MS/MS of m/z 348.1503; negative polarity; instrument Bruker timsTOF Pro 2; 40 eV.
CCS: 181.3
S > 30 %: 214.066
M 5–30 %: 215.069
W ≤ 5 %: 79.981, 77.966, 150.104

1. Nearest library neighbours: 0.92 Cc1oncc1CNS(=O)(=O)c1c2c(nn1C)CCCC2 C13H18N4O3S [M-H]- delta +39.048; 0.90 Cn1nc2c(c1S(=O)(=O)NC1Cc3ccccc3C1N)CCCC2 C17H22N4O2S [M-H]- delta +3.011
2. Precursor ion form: [M-H]-
3. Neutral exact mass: 349.1572
4. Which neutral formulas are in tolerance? C16H23N5O2S (+0.9 ppm), C13H27ClF3N3S (+2.7 ppm), C13H21F2N5O4 (+4.1 ppm), C15H28ClN3O2S (-4.3 ppm); 51 CHNOPSFCl formulas within 10 ppm
5. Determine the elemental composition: C16H23N5O2S
6. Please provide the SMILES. Cn1nc2c(c1S(=O)(=O)NCc1cnn3c1CCCC3)CCCC2
